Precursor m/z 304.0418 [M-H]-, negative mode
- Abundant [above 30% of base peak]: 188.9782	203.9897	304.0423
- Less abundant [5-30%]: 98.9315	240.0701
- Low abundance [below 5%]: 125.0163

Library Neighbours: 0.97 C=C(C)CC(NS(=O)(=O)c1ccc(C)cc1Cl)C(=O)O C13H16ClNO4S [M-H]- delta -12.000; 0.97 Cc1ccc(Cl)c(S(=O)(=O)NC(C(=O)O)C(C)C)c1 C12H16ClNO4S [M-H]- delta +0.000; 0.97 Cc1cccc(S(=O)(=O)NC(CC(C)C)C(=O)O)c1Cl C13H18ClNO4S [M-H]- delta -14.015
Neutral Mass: 305.0489
Formula: C12H16ClNO4S
Fragments: 240.0701 C11H14NO3S-; 203.9897 C7H7ClNO2S-; 188.9782 C7H6ClO2S-; 125.0163 C7H6Cl-
Smiles: Cc1cccc(S(=O)(=O)NC(C(=O)O)C(C)C)c1Cl
Instrument: Bruker timsTOF Pro 2
Collision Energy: 20 eV
Ccs: 164.2
